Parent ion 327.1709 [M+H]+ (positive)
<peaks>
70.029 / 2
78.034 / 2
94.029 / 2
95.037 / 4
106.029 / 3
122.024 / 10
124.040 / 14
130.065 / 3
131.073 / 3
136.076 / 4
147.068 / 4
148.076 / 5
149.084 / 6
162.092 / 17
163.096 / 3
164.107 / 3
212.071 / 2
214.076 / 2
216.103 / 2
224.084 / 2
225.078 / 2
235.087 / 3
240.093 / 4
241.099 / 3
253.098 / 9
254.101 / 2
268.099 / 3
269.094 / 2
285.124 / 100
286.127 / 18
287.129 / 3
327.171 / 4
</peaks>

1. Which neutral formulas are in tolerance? C19H22N2O3 (+1.8 ppm), C15H26F3O2P (+4.2 ppm), C14H23ClN6O (+4.4 ppm), C14H28F2N2S2 (-7.9 ppm), C12H27FN4OS2 (+7.9 ppm); 38 CHNOPSFCl formulas within 10 ppm
2. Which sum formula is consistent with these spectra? C19H22N2O3
3. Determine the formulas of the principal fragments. 285.124 C16H17N2O3+; 253.098 C15H13N2O2+; 162.092 C10H12NO+; 149.084 C9H11NO+; 148.076 C9H10NO+; 124.040 C6H6NO2+; 122.024 C6H4NO2+; 95.037 C5H5NO+
4. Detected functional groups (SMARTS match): amide, methoxy, benzene ring, pyridine
5. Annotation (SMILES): COc1ccc2c(c1)CCCN2C(=O)c1ccc(OC(C)C)nc1
6. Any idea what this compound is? 6-methoxy-1-[6-(propan-2-yloxy)pyridine-3-carbonyl]-1,2,3,4-tetrahydroquinoline
7. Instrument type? Bruker timsTOF Pro 2
8. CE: 20/40/60 eV combined
9. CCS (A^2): 182.8
